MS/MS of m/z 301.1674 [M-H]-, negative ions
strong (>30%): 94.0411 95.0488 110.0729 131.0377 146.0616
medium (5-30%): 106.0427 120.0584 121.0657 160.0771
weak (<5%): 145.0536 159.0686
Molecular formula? C16H22N4O2
Assigned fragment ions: 146.0616 C9H8NO-; 110.0729 C5H8N3-; 94.0411 C4H4N3-
What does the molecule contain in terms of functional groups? amide, phenol, benzene ring
SMILES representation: CCc1cc(C(=O)NCCn2cnnc2C(C)C)ccc1O
MS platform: Bruker timsTOF Pro 2
Which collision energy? 60 eV
Collision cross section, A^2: 182.7
